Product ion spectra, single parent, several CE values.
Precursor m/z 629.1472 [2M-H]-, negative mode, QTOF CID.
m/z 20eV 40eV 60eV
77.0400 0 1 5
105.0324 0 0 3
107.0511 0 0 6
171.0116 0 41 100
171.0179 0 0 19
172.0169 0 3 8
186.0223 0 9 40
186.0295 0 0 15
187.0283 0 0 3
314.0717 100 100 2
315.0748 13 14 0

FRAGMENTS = 186.0223 C7H8NO3S-; 171.0116 C7H7O3S-
FORMULA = C13H17NO6S
SMILES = COc1ccccc1S(=O)(=O)NC1(C(=O)O)CCOCC1
